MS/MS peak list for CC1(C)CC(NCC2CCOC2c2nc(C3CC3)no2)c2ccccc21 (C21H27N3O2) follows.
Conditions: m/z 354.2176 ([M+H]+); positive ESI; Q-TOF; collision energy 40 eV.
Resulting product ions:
mz,intensity
145.102,100
117.070,16
91.055,5
130.078,4
105.070,4
143.086,3
